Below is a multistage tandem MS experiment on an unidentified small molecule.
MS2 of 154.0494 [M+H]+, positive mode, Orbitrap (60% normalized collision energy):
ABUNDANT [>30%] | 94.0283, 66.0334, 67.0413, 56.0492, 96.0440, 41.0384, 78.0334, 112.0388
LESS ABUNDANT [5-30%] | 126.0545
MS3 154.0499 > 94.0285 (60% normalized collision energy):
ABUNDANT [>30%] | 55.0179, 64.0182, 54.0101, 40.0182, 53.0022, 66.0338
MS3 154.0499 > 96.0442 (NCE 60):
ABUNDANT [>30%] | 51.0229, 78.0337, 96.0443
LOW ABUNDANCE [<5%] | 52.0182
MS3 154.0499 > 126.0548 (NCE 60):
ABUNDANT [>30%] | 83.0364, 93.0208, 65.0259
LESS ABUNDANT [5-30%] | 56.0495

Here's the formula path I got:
C7H8NO3+ -(C2H4O2)-> C5H4NO+
C7H8NO3+ -(C2H2O2)-> C5H6NO+
C7H8NO3+ -(CO)-> C6H8NO2+
Provide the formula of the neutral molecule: C7H7NO3
Which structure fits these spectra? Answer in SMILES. Cn1c(C(=O)O)cccc1=O
